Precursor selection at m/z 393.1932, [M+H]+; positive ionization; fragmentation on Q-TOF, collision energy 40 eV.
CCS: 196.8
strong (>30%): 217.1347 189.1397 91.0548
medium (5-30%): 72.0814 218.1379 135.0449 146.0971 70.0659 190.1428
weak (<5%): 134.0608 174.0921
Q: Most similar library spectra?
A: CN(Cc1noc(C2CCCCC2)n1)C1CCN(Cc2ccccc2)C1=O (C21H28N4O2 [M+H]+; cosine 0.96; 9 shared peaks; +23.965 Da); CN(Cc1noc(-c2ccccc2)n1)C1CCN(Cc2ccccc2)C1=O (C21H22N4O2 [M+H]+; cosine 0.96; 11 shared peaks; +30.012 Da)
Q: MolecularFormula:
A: C22H24N4O3
Q: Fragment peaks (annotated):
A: 217.1347 C13H17N2O+; 189.1397 C12H17N2+; 91.0548 C7H7+
Q: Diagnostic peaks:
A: 91.0548 = benzyl/tropylium, 70.0659 = pyrrolinium (proline/pyrrolidine immonium)
Q: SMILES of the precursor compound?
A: COc1ccc(-c2nc(CN(C)C3CCN(Cc4ccccc4)C3=O)no2)cc1
